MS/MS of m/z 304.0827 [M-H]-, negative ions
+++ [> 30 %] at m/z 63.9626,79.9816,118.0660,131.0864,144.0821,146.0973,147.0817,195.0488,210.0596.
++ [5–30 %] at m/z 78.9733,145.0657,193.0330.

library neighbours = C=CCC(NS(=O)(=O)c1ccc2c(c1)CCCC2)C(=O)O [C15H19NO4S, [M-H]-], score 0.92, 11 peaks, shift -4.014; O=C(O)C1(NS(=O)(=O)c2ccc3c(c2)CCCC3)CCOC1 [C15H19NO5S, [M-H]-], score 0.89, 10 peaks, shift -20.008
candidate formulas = C13H17F2NO3S (+0.8 ppm), C9H16FN7S2 (+2.3 ppm), C9H13F2N7OS (+9.6 ppm); 46 CHNOPSFCl formulas within 10 ppm
formula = C13H17F2NO3S
fragments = 210.0596 C10H12NO2S-; 195.0488 C10H11O2S-; 193.0330 C10H9O2S-; 131.0864 C10H11-; 79.9816 H2NO2S-; 78.9733 HNO2S-; 63.9626 O2S-
smiles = O=S(=O)(NCC(F)(F)CO)c1ccc2c(c1)CCCC2
name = N-(2,2-difluoro-3-hydroxypropyl)-5,6,7,8-tetrahydronaphthalene-2-sulfonamide
instrument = Bruker timsTOF Pro 2
collision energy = 60 eV
ccs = 169.5
